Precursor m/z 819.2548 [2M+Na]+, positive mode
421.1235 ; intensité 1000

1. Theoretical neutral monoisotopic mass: 398.1334
2. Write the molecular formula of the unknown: C18H26N2O4S2
3. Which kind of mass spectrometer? Bruker timsTOF Pro 2
4. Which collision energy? 20 eV
5. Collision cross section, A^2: 280.4
